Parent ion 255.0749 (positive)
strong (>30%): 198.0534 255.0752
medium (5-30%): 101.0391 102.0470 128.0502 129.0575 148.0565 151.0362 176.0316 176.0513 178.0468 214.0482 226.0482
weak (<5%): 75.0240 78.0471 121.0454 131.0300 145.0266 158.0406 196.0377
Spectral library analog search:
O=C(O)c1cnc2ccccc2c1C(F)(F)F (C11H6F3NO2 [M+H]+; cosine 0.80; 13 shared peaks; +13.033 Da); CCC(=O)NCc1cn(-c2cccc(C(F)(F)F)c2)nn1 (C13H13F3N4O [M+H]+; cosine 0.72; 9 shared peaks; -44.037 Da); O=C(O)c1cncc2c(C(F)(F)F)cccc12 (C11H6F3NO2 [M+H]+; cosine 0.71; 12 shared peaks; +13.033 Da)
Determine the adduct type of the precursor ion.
[M+H]+
Formula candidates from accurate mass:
C10H14F3O2P (-2.9 ppm), C12H9F3N2O (+3.6 ppm), C9H13F3N2OS (-9.6 ppm); 27 CHNOPSFCl formulas within 10 ppm
Which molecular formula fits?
C12H9F3N2O
What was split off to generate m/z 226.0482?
CH3N
Annotation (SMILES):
CNC(=O)c1cnc2ccccc2c1C(F)(F)F
Instrument:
Bruker timsTOF Pro 2
Which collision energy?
stepped 20/40/60 eV
